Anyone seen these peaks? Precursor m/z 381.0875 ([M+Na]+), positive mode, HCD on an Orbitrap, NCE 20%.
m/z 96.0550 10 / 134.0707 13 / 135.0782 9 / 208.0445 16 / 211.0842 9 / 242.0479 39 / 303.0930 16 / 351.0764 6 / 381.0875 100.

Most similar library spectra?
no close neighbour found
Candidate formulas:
C14H22F3O3PS (+1.0 ppm), C18H18N2O4S (-1.3 ppm), C15H16F2N2O6 (+1.8 ppm); 63 CHNOPSFCl formulas within 5 ppm
Anyone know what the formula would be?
C18H18N2O4S
What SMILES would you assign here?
COC(=O)c1ccc(CSc2ncc(CO)n2Cc2ccccc2)o1
